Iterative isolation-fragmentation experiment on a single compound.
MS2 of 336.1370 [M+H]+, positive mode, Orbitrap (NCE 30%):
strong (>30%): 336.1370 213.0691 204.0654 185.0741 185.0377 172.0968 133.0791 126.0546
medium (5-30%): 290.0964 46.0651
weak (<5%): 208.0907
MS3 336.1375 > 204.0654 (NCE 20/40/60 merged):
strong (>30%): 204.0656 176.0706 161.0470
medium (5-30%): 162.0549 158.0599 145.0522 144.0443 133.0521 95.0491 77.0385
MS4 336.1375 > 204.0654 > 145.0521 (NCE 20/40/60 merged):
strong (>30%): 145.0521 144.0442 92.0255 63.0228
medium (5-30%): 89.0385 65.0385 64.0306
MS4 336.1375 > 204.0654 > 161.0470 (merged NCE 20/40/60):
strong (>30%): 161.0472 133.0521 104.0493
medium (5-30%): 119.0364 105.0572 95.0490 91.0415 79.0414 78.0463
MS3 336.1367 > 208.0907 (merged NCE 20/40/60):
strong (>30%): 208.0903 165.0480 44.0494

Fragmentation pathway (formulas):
C16H22N3O3S+ -(C5H12N2S)-> C11H10NO3+ -(C2H3O2)-> C9H7NO+
C16H22N3O3S+ -(C5H12N2S)-> C11H10NO3+ -(C2H3O)-> C9H7NO2+
formula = C16H21N3O3S
smiles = CCN=C1SC(C(=O)Nc2ccccc2OC)CC(=O)N1CC
